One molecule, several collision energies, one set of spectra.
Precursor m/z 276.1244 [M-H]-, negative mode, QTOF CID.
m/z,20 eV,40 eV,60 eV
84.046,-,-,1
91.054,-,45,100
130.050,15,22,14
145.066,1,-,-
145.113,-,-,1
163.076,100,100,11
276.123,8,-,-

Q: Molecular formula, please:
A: C15H19NO4
Q: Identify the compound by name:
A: 4-(4-phenylbutanoyl)morpholine-3-carboxylic acid
Q: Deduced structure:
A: O=C(O)C1COCCN1C(=O)CCCc1ccccc1
